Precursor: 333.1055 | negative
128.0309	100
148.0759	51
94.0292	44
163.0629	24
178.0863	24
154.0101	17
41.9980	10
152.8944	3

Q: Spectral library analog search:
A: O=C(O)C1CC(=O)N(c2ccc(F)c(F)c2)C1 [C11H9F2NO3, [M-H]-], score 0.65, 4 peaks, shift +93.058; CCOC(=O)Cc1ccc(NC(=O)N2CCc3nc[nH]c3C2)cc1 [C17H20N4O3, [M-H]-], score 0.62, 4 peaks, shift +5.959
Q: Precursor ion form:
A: [M-H]-
Q: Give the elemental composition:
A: C17H16F2N2O3
Q: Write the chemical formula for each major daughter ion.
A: 178.0863 C10H12NO2-; 163.0629 C9H9NO2-; 148.0759 C9H10NO-; 128.0309 C6H4F2N-; 94.0292 C5H4NO-; 41.9980 CNO-
Q: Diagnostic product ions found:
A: 41.9980 = cyanate
Q: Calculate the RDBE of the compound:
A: 10
Q: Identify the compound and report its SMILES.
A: COc1cc(=O)n2c(c1C(=O)Nc1cc(F)cc(F)c1)CCCC2
Q: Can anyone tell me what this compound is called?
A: N-(3,5-difluorophenyl)-8-methoxy-6-oxo-2,3,4,6-tetrahydro-1H-quinolizine-9-carboxamide
Q: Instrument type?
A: Orbitrap ID-X
Q: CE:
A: 45% (normalized)
